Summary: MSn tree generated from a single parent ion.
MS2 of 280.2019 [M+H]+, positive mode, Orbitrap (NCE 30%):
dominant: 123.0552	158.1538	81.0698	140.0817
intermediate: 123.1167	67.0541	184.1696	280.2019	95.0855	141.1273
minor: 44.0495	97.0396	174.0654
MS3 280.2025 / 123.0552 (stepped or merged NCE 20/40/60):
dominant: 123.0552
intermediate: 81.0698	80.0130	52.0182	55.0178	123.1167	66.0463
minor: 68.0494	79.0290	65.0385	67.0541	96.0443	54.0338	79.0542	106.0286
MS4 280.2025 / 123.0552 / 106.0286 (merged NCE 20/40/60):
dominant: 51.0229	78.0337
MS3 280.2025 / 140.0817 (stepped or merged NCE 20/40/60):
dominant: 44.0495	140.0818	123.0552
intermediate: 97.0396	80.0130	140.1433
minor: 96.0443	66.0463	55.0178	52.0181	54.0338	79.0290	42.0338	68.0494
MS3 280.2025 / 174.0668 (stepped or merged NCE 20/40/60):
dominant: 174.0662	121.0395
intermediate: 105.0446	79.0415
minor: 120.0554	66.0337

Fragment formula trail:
C15H26N3O2+, minus C9H19NO gives C6H7N2O+, minus H3N gives C6H4NO+
C15H26N3O2+, minus C9H16O gives C6H10N3O+
C15H26N3O2+, minus C6H18O gives C9H8N3O+
{"formula": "C15H25N3O2", "smiles": "CC(NC(CCO)C1CCCCC1)c1ccc(=O)[nH]n1"}
